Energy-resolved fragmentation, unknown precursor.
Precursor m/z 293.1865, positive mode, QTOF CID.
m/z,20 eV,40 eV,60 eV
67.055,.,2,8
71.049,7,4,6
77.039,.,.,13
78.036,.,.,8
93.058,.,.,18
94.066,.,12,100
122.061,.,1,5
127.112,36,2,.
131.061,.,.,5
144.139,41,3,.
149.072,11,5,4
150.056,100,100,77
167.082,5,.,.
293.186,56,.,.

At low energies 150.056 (C8H8NO2+) dominates the spectrum; 94.066 (C6H8N+) does so at high energies.
Give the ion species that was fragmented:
[M+H]+
Assign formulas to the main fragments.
150.056 C8H8NO2+, 149.072 C8H9N2O+, 144.139 C8H18NO+, 127.112 C8H15O+, 94.066 C6H8N+, 93.058 C6H7N+
From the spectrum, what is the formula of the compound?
C16H24N2O3
Candidate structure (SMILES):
Cc1cc(C)c(C(=O)NC(C)CCC2CCCO2)c(=O)[nH]1
